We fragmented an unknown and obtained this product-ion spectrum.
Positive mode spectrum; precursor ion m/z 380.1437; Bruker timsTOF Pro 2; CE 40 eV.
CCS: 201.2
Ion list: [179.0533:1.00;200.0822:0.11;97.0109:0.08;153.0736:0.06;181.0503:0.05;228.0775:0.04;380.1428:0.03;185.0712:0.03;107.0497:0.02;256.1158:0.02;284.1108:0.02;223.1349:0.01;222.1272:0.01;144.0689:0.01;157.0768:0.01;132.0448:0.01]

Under [M+H]+, neutral M equals 380.1437 - 1.0073 = 379.1364 Da.
Accurate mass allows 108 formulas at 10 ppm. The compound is C21H21N3O2S (+2.6 ppm, 13 rings plus double bonds).
So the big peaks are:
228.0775 C12H10N3O2+, loss of C9H12S
200.0822 C11H10N3O+, loss of C10H12OS
179.0533 C10H11OS+, loss of C11H11N3O
153.0736 C9H13S+, loss of C12H9N3O2
97.0109 C5H5S+, loss of C16H17N3O2
Pieces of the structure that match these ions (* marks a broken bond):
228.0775 *C(=O)Nc1ccc(Oc2ncccn2)cc1C
200.0822 *Nc1ccc(Oc2ncccn2)cc1C
179.0533 *C(=O)c1cc2c(s1)CCCCC2
153.0736 *c1cc2c(s1)CCCCC2
Record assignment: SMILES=s1c(C(=O)Nc2ccc(Oc3ncccn3)cc2C)cc2c1CCCCC2; formula=C21H21N3O2S
